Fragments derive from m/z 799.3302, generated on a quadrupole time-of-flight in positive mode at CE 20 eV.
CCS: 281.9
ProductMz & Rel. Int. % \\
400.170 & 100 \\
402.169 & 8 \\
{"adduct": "[2M+H]+", "formula": "C21H25N3O3S"}
